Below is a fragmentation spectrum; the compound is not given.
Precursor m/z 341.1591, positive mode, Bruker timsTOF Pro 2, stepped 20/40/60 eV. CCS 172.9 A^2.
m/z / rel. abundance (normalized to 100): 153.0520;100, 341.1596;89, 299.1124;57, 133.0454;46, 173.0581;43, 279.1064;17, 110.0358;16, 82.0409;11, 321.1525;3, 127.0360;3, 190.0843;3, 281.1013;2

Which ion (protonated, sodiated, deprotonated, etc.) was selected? [M+H]+
Elemental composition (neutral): C16H19F3N4O
SMILES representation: CC(C)n1cnnc1CC(=O)NCCc1ccc(C(F)(F)F)cc1
